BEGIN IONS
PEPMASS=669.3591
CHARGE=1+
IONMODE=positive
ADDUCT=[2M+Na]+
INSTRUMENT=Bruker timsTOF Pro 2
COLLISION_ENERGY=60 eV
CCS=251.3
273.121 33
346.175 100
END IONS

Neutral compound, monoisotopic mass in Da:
323.1845
From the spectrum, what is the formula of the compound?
C16H25N3O4
Any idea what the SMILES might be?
CNC(=O)CC1(O)CCCN(C(=O)c2nc(C(C)C)oc2C)C1
